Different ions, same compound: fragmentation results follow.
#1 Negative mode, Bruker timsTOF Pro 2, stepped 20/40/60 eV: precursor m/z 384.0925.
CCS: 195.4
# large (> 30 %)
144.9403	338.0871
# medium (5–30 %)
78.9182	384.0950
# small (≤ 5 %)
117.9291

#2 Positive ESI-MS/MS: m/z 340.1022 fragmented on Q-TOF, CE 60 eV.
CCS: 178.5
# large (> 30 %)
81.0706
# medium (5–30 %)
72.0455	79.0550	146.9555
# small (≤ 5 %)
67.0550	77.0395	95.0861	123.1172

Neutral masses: 339.0943 from 384.0925 as [M+HCOO]-; 339.0949 from 340.1022 as [M+H]+.
What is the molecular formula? C15H22BrN3O. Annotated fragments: from the [M+H]+ precursor, 146.9555 C3H4BrN2+; 123.1172 C9H15+; 81.0706 C6H9+; 79.0550 C6H7+; 72.0455 C3H6NO+. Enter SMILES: C12CCC(C1)CC2C(C)NC(=O)CCn1cc(Br)cn1.
